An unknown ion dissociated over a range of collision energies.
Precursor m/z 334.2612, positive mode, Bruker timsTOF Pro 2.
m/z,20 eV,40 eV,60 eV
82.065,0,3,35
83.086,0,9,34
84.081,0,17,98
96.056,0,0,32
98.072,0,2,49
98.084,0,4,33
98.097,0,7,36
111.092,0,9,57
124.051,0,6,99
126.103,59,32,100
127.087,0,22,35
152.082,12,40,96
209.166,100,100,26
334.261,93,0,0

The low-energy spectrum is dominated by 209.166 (C12H21N2O+), the high-energy spectrum by 126.103 (C6H12N3+).
Adduct: [M+H]+
Fragments: 209.166 C12H21N2O+, 152.082 C7H10N3O+, 127.087 C6H11N2O+, 126.103 C6H12N3+, 124.051 C5H6N3O+, 111.092 C6H11N2+, 98.097 C6H12N+, 98.084 C5H10N2+
Formula: C18H31N5O
Smiles: CCc1cc(NC(=O)NC2CCN(CC3CCCC3)CC2)n(C)n1
Name: 1-[1-(cyclopentylmethyl)piperidin-4-yl]-3-(3-ethyl-1-methyl-1H-pyrazol-5-yl)urea
